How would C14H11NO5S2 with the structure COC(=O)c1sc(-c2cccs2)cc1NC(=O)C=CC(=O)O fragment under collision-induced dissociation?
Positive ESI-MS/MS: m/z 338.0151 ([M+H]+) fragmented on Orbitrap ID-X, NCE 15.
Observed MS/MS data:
abundant: [207.989, 287.978, 305.989]
less abundant: [99.008, 240.015, 259.958]
low abundance: [215.969, 338.015]
